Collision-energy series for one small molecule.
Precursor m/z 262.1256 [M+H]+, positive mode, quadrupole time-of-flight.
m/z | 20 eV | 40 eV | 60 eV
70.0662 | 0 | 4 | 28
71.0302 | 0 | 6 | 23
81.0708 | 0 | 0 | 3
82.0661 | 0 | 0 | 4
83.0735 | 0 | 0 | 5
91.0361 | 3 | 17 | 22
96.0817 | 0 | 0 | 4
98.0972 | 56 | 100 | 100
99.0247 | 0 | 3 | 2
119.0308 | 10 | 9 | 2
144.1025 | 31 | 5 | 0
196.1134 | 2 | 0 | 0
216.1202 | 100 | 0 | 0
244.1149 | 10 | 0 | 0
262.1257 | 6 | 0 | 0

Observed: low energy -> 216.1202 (C11H16F2NO+) base peak; high energy -> 98.0972 (C6H12N+) base peak.
- Which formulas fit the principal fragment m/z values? 244.1149 C12H16F2NO2+; 216.1202 C11H16F2NO+; 144.1025 C7H14NO2+; 119.0308 C5H5F2O+; 98.0972 C6H12N+; 91.0361 C4H5F2+; 71.0302 C4H4F+; 70.0662 C4H8N+
- Neutral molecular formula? C12H17F2NO3
- Name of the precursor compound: 1-(3,3-difluorocyclobutanecarbonyl)-3-methylpiperidine-2-carboxylic acid
- Tentative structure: C1(C(=O)N2CCCC(C)C2C(=O)O)CC(F)(F)C1
